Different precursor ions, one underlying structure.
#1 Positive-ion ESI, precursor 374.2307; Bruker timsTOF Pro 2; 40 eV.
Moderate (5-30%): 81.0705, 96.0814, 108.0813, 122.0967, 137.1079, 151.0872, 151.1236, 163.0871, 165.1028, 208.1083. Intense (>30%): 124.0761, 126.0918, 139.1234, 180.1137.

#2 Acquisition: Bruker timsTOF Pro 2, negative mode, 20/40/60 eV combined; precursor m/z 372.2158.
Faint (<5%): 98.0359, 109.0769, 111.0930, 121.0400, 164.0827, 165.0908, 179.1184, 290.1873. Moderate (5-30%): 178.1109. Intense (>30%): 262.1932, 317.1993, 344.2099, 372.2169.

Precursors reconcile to 373.2234 from 374.2307 as [M+H]+; 373.2231 from 372.2158 as [M-H]-.
formula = C18H27N7O2
fragments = from the [M+H]+ precursor, 180.1137 C9H14N3O+, 139.1234 C8H15N2+, 126.0918 C7H12NO+, 124.0761 C7H10NO+, 96.0814 C6H10N+
smiles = O=C(Cn1cnnn1)N1CCCC(Cc2nc(C3CCCCCC3)no2)C1
